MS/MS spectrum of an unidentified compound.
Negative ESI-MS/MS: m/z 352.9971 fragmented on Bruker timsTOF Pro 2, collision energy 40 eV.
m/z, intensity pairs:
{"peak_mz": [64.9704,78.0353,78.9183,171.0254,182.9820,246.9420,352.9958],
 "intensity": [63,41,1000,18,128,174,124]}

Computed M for [M-H]-: 352.9971 + 1.0073 = 354.0044
Allowing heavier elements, C14H15BrN2O2S fits at +1.7 ppm (RDBE 8).
Candidate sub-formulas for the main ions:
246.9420 C8H8BrO2S-, loss of C6H6N2
182.9820 C8H8Br-, loss of C6H6N2O2S
78.9183 Br-, loss of C14H14N2O2S; bromide
78.0353 C5H4N-, loss of C9H10BrNO2S
64.9704 HO2S-, loss of C14H13BrN2
Fragment-to-structure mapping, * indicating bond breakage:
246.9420 *S(=O)(=O)c1cc(C)c(Br)cc1C
182.9820 *c1cc(C)c(Br)cc1C
78.0353 *c1cccnc1
It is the C14H15BrN2O2S compound drawn as Cc1cc(S(=O)(=O)NCc2cccnc2)c(C)cc1Br.
